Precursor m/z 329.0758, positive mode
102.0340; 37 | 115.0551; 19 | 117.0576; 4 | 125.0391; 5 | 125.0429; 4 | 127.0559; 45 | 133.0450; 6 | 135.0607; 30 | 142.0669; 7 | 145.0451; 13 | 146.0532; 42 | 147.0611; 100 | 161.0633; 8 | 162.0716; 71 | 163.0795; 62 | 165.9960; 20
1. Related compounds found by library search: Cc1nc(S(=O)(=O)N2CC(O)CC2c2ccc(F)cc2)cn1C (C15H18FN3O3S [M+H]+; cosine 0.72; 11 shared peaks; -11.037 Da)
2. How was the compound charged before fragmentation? [M+H-H2O]+
3. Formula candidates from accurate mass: C7H11ClF4N10 (-0.6 ppm), C17H15FN2O3S (+1.0 ppm), C10H18ClF2N4O3P (+5.1 ppm), C10H12F2N8O2S (+5.5 ppm), C22H15ClO2 (+8.8 ppm); 111 CHNOPSFCl formulas within 10 ppm
4. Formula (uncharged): C17H15FN2O3S
5. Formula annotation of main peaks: 165.9960 C7H4NO2S+, 163.0795 C10H10FN+, 162.0716 C10H9FN+, 147.0611 C10H8F+, 146.0532 C10H7F+, 145.0451 C10H6F+, 135.0607 C9H8F+, 102.0340 C7H4N+
6. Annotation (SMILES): O=S(=O)(c1ccc(C#N)cc1)N1CC(O)CC1c1ccc(F)cc1
7. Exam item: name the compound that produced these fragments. 4-{[2-(4-fluorophenyl)-4-hydroxypyrrolidin-1-yl]sulfonyl}benzonitrile
8. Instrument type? Bruker timsTOF Pro 2
9. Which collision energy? stepped 20/40/60 eV
10. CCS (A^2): 172.4
